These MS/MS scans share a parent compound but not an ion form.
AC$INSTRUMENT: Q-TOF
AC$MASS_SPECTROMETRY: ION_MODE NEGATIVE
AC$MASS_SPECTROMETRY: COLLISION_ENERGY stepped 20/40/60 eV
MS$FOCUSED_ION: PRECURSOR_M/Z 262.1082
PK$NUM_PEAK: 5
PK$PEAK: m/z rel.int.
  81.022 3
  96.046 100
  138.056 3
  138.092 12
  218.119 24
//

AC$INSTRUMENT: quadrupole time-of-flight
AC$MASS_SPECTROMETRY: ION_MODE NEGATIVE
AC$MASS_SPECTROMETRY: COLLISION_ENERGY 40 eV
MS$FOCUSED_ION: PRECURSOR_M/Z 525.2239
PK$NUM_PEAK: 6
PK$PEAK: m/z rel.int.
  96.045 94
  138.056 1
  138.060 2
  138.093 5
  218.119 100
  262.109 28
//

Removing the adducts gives 263.1155 from 262.1082 as [M-H]-; 263.1156 from 525.2239 as [2M-H]-.
{"formula": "C14H17NO4", "fragments": "from the [M-H]- precursor, 218.119 C13H16NO2-; 138.092 C8H12NO-; 138.056 C7H8NO2-; 96.046 C5H6NO-", "smiles": "O=C(CC1CC=CCC1)NCc1ccc(C(=O)O)o1"}
